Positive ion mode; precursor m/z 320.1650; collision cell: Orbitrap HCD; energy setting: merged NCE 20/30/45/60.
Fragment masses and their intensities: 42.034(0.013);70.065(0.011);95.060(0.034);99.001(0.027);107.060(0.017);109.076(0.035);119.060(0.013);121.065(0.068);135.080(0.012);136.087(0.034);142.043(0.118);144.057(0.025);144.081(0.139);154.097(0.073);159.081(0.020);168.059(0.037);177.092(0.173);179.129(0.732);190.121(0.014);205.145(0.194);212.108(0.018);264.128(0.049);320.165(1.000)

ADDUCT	[M+H]+
CANDIDATE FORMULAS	C14H21N7S (-0.6 ppm), C13H23ClFN5O (+0.6 ppm), C18H22FNO3 (-2.0 ppm); 16 CHNOPSFCl formulas within 5 ppm
FORMULA	C14H21N7S
FRAGMENTS	205.145 C11H17N4+, 179.129 C9H15N4+, 142.043 C5H8N3S+
SMILES	Cc1cc(N(C)C)nc(N2CCN(c3nnc(C)s3)CC2)n1
NAME	N,N,6-Trimethyl-2-[4-(5-methyl-1,3,4-thiadiazol-2-yl)piperazin-1-yl]pyrimidin-4-amine
